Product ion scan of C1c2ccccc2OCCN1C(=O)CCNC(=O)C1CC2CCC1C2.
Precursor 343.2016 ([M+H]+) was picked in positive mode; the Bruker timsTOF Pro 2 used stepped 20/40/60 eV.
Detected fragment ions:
S [30-100%]: 343.2022 [C20H27N2O3+] 194.1185 [C11H16NO2+] 150.0921 [C9H12NO+] 123.0810 [C8H11O+] 95.0857 [C7H11+] | M [5-30%]: 221.1293 [C12H17N2O2+] 204.1027 [C12H14NO2+] 86.0601 [C4H8NO+]
CCS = 184.4
